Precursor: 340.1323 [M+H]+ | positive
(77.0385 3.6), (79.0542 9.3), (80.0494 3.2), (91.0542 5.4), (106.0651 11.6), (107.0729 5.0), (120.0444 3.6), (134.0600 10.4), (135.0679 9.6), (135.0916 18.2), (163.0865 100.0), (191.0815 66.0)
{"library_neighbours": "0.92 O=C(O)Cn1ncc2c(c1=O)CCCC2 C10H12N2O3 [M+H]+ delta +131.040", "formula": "C15H21N3O4S", "smiles": "CSCCC(NC(=O)Cn1nc2c(cc1=O)CCCC2)C(=O)O", "instrument": "Orbitrap ID-X, MSn scans merged into one pseudo-MS2", "collision_energy": "merged NCE 15/20/40/60"}
